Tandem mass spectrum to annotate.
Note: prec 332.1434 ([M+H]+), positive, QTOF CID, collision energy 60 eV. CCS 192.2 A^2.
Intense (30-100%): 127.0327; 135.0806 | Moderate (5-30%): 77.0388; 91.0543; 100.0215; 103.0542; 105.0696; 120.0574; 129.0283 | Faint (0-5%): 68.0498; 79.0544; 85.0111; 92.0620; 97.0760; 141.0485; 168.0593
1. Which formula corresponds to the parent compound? C17H21N3O2S
2. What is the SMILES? COc1cc(CC(=O)Nc2nc3c(s2)CN(C)CC3)ccc1C
